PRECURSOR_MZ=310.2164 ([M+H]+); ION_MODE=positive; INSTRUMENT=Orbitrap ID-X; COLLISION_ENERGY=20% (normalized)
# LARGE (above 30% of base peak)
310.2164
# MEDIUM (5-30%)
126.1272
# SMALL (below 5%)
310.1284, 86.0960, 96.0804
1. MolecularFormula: C21H27NO
2. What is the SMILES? CC(COc1ccccc1Cc1ccccc1)N1CCCCC1
3. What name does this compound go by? Benproperine
